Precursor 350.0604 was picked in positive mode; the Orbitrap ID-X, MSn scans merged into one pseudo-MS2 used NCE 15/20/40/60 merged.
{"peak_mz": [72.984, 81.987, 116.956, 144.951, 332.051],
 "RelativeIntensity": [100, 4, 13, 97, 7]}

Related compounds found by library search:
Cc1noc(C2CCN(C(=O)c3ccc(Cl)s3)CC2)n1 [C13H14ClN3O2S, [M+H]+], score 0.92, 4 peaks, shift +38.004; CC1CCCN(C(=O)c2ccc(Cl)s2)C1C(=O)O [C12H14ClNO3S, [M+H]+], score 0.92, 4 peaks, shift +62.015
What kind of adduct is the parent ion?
[M+H]+
Empirical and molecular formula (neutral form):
C17H16ClNO3S
Which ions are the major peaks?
332.051 C17H15ClNO2S+, 144.951 C5H2ClOS+, 116.956 C4H2ClS+, 81.987 C4H2S+
Which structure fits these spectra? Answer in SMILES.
c1cc(Cl)sc1C(=O)CC1(O)C(=O)N(C(C)C)c2ccccc21
